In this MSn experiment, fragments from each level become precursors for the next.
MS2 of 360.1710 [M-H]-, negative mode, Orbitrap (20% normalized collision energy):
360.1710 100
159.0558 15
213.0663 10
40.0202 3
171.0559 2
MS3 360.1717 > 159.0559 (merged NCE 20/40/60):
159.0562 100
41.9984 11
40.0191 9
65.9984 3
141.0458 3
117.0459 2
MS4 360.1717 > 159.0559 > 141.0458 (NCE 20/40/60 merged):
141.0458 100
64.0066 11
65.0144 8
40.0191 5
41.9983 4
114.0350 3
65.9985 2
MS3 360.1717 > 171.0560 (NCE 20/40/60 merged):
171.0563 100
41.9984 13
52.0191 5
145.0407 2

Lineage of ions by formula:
C22H22N3O2- -(C13H15NO)-> C9H7N2O- -(H2O)-> C9H5N2-
C22H22N3O2- -(C12H15NO)-> C10H7N2O-
Neutral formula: C22H23N3O2
Please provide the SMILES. CC1CN(C(=O)CCCc2nc3ccccc3c(=O)[nH]2)Cc2ccccc21
